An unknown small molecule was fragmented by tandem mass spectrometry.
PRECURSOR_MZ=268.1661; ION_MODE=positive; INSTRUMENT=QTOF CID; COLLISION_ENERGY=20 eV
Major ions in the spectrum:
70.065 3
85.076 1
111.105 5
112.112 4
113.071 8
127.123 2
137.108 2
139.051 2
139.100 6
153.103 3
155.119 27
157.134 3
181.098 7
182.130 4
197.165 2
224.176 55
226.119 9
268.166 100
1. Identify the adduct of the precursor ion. [M+H]+
2. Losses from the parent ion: C3H6 (propene) to 226.119
3. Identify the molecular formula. C13H21N3O3
4. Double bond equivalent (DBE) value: 5
5. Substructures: lactam
6. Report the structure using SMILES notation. CCCc1nn(C2CCCN(C(C)C)C2=O)c(=O)o1
